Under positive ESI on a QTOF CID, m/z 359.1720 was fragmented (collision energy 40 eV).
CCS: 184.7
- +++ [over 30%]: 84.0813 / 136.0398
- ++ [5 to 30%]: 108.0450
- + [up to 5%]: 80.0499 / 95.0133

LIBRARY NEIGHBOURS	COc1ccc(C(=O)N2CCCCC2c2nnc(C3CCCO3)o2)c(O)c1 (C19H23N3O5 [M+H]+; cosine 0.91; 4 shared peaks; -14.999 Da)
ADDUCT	[M+H]+
NEUTRAL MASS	358.1641
CANDIDATE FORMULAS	C18H22N4O4 (+1.7 ppm), C15H26ClF3N2O2 (+3.4 ppm), C10H27ClN8O2S (-5.3 ppm), C16H32Cl2O4 (-8.5 ppm), C15H32ClFN2S2 (-9.0 ppm); 67 CHNOPSFCl formulas within 10 ppm
FORMULA	C18H22N4O4
PRECURSOR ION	C18H23N4O4+
FRAGMENTS	136.0398 C7H6NO2+, 108.0450 C6H6NO+, 84.0813 C5H10N+
DIAGNOSTIC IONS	84.0813 = tetrahydropyridinium (piperidine type)
RDBE	10
SMILES	Cc1nc(O)ccc1C(=O)N1CCCCC1c1nnc(C2CCCO2)o1
